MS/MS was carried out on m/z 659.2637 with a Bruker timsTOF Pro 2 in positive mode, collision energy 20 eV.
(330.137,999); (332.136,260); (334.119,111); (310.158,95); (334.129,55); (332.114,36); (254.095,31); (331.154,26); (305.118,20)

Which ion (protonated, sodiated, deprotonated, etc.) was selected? [2M+H]+
Which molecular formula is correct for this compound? C18H20ClN3O
Peak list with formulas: 330.137 C18H21ClN3O+
